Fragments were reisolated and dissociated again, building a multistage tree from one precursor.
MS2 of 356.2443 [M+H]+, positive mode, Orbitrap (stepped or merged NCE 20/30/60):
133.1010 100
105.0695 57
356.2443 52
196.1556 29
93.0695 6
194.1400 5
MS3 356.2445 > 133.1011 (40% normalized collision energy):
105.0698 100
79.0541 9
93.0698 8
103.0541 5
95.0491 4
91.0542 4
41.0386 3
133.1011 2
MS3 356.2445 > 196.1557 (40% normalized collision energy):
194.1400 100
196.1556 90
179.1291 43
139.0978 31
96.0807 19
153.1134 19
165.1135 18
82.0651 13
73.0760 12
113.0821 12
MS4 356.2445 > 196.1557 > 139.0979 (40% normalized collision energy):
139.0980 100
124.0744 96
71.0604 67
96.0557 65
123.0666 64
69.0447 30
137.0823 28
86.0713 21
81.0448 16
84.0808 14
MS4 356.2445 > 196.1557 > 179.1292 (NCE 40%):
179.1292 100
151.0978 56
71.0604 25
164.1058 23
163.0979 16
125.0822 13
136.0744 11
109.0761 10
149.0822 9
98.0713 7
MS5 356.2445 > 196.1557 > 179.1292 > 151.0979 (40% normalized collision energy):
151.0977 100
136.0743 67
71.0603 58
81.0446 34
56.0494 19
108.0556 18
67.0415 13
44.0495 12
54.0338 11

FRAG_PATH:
C20H30N5O+ -(C10H17N5O)-> C10H13+
C20H30N5O+ -(C11H12O)-> C9H18N5+ -(C3H7N)-> C6H11N4+
C20H30N5O+ -(C11H12O)-> C9H18N5+ -(H3N)-> C9H15N4+ -(C2H4)-> C7H11N4+
formula: C20H29N5O
smiles: Cc1ccc(C(C)(C)C(=O)N2CCC(c3nc(N(C)C)n[nH]3)CC2)cc1
